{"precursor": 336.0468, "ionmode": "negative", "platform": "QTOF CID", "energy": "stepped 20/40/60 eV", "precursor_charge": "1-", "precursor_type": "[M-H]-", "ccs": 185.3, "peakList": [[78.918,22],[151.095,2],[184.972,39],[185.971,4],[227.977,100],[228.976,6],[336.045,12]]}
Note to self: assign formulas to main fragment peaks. 227.977 C7H7BrN3O-, 184.972 C6H6BrN2-, 78.918 Br-. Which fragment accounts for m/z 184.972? C6H6BrN2-. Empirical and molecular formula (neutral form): C13H16BrN5O. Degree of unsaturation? 8. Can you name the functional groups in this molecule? amide; imidazole; pyrazole; aryl bromide. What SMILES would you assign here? C(=O)(NCc1nc(C)c(C)[nH]1)c1[nH]nc(C2CC2)c1Br. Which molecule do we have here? 4-bromo-3-cyclopropyl-N-[(4,5-dimethyl-1H-imidazol-2-yl)methyl]-1H-pyrazole-5-carboxamide.
